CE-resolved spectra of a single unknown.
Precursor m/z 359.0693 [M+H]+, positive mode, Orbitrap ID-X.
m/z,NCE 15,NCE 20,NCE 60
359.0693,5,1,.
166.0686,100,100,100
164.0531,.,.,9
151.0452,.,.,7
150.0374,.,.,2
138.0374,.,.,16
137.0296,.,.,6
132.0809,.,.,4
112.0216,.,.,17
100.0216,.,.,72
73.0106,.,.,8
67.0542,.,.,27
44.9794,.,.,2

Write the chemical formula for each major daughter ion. 166.0686 C9H12NS+, 138.0374 C7H8NS+, 112.0216 C5H6NS+, 100.0216 C4H6NS+, 67.0542 C5H7+. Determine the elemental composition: C15H16F2N2O2S2. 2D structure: Fc1cccc(F)c1S(=O)(=O)NC1(c2nc(C)cs2)CCCC1.
